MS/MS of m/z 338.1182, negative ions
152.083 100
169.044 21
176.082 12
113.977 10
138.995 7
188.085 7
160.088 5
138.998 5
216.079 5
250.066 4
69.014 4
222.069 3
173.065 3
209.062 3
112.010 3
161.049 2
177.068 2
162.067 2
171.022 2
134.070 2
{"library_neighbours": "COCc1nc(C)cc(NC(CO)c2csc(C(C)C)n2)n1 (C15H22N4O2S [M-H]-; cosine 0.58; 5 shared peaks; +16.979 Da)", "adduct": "[M-H]-", "candidate_formulas": "C15H21N3O4S (+0.6 ppm), C18H18ClN5 (+1.2 ppm), C12H22FN3O5S (-2.8 ppm), C16H22NO5P (+5.7 ppm); 59 CHNOPSFCl formulas within 10 ppm", "formula": "C15H21N3O4S", "fragments": "250.066 C11H12N3O2S-; 169.044 C7H9N2OS-; 138.998 C5H3N2OS-", "smiles": "CCC(=O)N1CCCCC1C(=O)Nc1nc(CC(=O)OC)cs1", "instrument": "Bruker timsTOF Pro 2", "collision_energy": "60 eV", "ccs": "186.8"}
